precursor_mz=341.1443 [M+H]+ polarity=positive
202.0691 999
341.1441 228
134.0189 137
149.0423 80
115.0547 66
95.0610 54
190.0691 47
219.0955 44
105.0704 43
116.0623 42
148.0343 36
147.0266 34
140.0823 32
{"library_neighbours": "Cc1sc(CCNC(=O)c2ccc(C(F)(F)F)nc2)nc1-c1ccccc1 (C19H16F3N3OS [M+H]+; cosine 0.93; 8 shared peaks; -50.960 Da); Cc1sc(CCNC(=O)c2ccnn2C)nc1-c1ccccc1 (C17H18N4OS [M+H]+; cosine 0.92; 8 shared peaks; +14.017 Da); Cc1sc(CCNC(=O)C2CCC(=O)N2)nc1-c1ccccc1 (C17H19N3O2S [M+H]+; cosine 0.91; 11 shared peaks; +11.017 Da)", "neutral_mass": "340.1358", "formula": "C18H20N4OS", "rdbe": "11", "groups": "amide; benzene ring; pyrazole; thiazole", "smiles": "Cc1ccn(CC(=O)NCCc2nc(-c3ccccc3)c(C)s2)n1", "instrument": "Bruker timsTOF Pro 2", "collision_energy": "stepped 20/40/60 eV", "ccs": "177.7"}
